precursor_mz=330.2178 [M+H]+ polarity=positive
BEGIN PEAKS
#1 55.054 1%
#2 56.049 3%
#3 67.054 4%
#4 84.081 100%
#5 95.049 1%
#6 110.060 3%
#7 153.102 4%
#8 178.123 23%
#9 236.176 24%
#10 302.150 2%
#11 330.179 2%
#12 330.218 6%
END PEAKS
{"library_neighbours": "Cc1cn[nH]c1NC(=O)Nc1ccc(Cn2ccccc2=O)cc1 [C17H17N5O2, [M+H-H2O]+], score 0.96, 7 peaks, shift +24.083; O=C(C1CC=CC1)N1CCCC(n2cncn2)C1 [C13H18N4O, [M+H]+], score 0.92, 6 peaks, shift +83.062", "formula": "C19H27N3O2", "smiles": "CC(C)(C)c1ccc(OCC2CCN(C(=O)C3CC=CC3)C2)nn1", "instrument": "Orbitrap ID-X", "collision_energy": "NCE 30%"}
